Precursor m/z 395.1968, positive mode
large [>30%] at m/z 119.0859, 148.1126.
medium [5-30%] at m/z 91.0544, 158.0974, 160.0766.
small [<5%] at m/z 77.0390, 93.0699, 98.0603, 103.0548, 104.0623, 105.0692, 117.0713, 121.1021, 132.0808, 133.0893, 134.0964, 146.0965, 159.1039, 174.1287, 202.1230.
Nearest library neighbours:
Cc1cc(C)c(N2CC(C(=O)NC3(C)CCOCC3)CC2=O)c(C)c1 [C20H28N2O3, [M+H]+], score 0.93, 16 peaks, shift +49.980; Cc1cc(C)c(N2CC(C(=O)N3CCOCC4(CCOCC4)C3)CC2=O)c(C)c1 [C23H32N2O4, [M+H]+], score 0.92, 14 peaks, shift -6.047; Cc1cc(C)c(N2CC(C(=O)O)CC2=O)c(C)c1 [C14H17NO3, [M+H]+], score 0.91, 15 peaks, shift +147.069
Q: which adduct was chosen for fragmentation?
[M+H]+
Candidate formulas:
C13H30ClF3N6S (+0.5 ppm), C23H26N2O4 (+0.7 ppm), C16H23F5N6 (-2.3 ppm), C11H29F2N6O5P (-2.5 ppm), C23H26F4O (-6.2 ppm); 90 CHNOPSFCl formulas within 10 ppm
So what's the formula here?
C23H26N2O4
What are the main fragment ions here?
202.1230 C13H16NO+, 160.0766 C10H10NO+, 158.0974 C11H12N+, 148.1126 C10H14N+, 121.1021 C9H13+, 119.0859 C9H11+, 91.0544 C7H7+
Assigned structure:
Cc1cc(C)c(N2CC(C(=O)N3CCOc4cc(O)ccc4C3)CC2=O)c(C)c1
MS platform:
Bruker timsTOF Pro 2
CE:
60 eV
Collision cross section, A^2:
193.2
